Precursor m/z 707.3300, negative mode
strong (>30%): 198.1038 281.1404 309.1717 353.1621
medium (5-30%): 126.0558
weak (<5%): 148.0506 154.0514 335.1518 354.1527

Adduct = [2M-H]-
Formula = C19H22N4O3
Fragments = 353.1621 C19H21N4O3-, 309.1717 C18H21N4O-, 281.1404 C16H17N4O-
Smiles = N(C(=O)CN1CCCC1C(=O)O)c1cc(C2CC2)nn1-c1ccccc1
Instrument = Bruker timsTOF Pro 2
Collision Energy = 60 eV
Ccs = 261.6
